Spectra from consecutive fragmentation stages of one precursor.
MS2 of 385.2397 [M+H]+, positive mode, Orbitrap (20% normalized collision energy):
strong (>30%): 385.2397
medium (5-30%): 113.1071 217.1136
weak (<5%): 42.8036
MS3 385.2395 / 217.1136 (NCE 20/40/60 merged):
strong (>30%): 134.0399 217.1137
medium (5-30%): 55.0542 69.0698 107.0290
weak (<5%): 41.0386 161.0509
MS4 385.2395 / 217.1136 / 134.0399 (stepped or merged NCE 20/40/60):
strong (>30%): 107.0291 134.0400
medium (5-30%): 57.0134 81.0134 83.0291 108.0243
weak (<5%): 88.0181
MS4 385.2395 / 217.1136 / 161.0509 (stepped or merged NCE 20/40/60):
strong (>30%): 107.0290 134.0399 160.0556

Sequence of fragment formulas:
C22H30FN4O+, minus C9H16N2O gives C13H14FN2+, minus C5H9N gives C8H5FN+
C22H30FN4O+, minus C9H16N2O gives C13H14FN2+, minus C4H8 gives C9H6FN2+
1. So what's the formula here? C22H29FN4O
2. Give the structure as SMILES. c1cc(CN2CCC(OCC#CCN3CCN(C)CC3)CC2)c(F)cc1C#N
